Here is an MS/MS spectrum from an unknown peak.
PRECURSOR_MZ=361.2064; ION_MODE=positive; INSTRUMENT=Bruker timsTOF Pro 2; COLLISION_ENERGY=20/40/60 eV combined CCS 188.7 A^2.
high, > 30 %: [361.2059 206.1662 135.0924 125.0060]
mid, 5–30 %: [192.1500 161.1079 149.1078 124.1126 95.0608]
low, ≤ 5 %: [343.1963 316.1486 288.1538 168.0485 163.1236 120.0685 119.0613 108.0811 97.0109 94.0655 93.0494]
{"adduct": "[M+H]+", "formula": "C19H28N4OS", "smiles": "CCN1CCCC(CN(C)C(=O)c2sccc2C)C1c1cnn(C)c1"}
